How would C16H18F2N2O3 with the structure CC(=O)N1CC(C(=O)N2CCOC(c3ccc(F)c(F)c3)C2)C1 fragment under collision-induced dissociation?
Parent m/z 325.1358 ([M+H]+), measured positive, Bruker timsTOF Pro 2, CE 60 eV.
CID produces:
mz,intensity,formula
127.036,100,C7H5F2+
141.051,27,C8H7F2+
101.039,22,C8H5+
154.046,21,C8H6F2N+
145.045,20,C10H6F+
133.045,17,C9H6F+
164.044,17,C10H6F2+
166.047,16,C9H6F2N+
153.038,16,C8H5F2N+
140.043,15,C8H6F2+
155.053,14,
70.029,14,C3H4NO+
182.078,13,C10H10F2N+
121.045,13,C8H6F+
109.045,13,C7H6F+
200.088,13,C13H11FN+
139.036,12,C8H5F2+
153.050,12,C9H7F2+
156.063,10,C8H8F2N+
136.056,10,C8H7FN+
